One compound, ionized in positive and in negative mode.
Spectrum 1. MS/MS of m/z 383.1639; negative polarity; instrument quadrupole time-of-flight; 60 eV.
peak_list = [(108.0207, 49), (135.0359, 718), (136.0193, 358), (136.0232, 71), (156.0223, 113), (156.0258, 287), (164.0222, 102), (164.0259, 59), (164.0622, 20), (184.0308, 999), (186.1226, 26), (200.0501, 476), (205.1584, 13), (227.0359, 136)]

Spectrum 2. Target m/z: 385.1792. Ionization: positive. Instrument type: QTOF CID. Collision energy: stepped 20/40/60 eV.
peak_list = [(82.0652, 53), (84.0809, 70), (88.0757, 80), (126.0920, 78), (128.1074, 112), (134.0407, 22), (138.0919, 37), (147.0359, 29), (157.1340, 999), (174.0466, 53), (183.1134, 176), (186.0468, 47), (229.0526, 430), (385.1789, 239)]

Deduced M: 384.1712 from 383.1639 as [M-H]-, 384.1719 from 385.1792 as [M+H]+.
Neutral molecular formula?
C19H21FN6O2
What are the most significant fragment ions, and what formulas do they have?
from the [M-H]- precursor, 184.0308 C10H3FN3-, 164.0259 C10H2N3-, 108.0207 C4H2N3O-
What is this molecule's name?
N-[1-(2-cyano-3-fluorophenyl)-1H-pyrazol-3-yl]-4-methyl-octahydro-2H-pyrido[4,3-b][1,4]oxazine-6-carboxamide
Candidate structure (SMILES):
C1COC2CCN(C(=O)Nc3ccn(-c4cccc(F)c4C#N)n3)CC2N1C
